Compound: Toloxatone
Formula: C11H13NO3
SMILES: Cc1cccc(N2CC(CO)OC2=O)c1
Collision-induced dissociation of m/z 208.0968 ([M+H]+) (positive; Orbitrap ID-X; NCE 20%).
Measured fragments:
57.0335  0.02, 118.0651  0.02, 120.0808  1.00, 134.0601  0.10, 134.0964  0.04, 146.0964  0.12, 148.0757  0.02, 152.0706  0.07, 164.0706  0.04, 164.1070  0.05, 208.0968  0.32
